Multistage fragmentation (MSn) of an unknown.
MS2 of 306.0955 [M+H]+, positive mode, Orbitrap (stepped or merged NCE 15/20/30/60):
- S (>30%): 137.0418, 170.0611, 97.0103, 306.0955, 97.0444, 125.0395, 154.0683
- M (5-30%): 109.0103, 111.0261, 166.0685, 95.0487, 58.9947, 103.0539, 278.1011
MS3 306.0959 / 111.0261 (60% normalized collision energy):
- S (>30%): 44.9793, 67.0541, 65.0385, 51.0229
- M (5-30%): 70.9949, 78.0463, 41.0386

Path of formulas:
C16H17FNO2S+, minus C10H10FNO2 gives C6H7S+
1. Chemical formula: C16H16FNO2S
2. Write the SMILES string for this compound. O=C(COc1ccccc1F)NCC1(c2cccs2)CC1
